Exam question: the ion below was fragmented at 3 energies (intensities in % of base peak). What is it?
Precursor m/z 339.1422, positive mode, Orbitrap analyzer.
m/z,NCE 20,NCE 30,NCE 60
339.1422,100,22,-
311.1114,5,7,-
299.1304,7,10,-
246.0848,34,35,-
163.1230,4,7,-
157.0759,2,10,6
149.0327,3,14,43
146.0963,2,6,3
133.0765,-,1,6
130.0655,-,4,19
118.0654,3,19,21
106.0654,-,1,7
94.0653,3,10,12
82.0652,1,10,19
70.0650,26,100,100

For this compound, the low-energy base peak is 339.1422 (C16H18F3N4O+) and the high-energy base peak is 70.0650 (C4H8N+).
- Adduct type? [M+H]+
- Anyone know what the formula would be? C16H17F3N4O
- Give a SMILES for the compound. O=C(Cn1ccc(C(F)(F)F)n1)N1CCC(Nc2ccccc2)C1
